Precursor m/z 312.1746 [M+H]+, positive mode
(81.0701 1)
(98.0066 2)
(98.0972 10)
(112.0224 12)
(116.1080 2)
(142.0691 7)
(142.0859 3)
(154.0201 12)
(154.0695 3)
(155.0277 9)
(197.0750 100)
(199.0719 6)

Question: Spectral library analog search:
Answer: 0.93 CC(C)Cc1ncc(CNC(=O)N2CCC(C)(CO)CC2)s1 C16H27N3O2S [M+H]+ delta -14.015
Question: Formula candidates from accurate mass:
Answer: C23H21N (-0.2 ppm), C15H25N3O2S (+1.8 ppm), C10H20F3N7O (-2.6 ppm), C14H27ClFNO3 (+3.1 ppm), C14H30ClNO2S (-4.0 ppm); 25 CHNOPSFCl formulas within 10 ppm
Question: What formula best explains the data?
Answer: C15H25N3O2S
Question: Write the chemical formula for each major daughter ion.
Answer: 197.0750 C9H13N2OS+; 154.0201 C6H6N2OS+; 112.0224 C5H6NS+
Question: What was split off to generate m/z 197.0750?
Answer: C6H13NO
Question: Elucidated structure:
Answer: CC(C)Cc1ncc(CNC(=O)N2CCC(C(C)O)C2)s1
Question: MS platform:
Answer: Bruker timsTOF Pro 2
Question: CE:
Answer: 40 eV
Question: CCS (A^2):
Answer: 181.6
